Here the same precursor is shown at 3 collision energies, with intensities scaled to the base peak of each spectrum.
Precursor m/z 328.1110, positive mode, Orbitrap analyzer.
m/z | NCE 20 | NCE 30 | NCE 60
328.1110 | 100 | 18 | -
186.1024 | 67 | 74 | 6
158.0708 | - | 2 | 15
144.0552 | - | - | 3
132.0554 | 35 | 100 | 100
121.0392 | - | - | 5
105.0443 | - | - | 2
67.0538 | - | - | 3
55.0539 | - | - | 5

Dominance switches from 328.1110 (C17H18N3O2S+) to 132.0554 (C7H6N3+) across the collision energy range.
Q: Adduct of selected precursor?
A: [M+H]+
Q: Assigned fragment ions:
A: 186.1024 C11H12N3+, 158.0708 C9H8N3+, 132.0554 C7H6N3+
Q: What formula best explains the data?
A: C17H17N3O2S
Q: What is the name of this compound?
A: 6-[4-(Benzenesulfonyl)piperidin-1-yl]pyridine-2-carbonitrile
Q: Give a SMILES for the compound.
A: C1CC(S(=O)(=O)c2ccccc2)CCN1c1cccc(C#N)n1
